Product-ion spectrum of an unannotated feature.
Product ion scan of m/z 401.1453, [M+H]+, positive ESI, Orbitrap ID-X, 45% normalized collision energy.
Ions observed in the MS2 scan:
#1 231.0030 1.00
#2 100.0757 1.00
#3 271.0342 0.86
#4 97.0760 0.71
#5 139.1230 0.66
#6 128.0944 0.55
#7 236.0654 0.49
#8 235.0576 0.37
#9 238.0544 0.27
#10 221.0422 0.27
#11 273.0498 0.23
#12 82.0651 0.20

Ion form [M+H]+; neutral M computed as 401.1453 - 1.0073 = 400.1380.
75 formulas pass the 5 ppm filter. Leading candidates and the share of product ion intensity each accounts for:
C22H25ClN2OS +1.0 ppm, 100%
C21H25N2O2PS +1.5 ppm, 100%
C14H21ClN8O4 +1.5 ppm, 96%
C13H21N8O5P +1.9 ppm, 96%
In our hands C22H25ClN2OS and C21H25N2O2PS covered the product ions equally; we went with C22H25ClN2OS (+1.0 ppm, RDBE 11).
With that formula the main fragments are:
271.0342 C16H12ClS+, loss of C6H14N2O
231.0030 C13H8ClS+, loss of C9H18N2O
139.1230 C8H15N2+, loss of C14H11ClOS
100.0757 C5H10NO+, loss of C17H16ClNS
97.0760 C5H9N2+, loss of C17H17ClOS
Verdict: Zuclopenthixol, formula C22H25ClN2OS, SMILES OCCN1CCN(CCC=C2c3ccccc3Sc3ccc(Cl)cc32)CC1.
What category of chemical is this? Benzothiopyrans / 1-benzothiopyrans
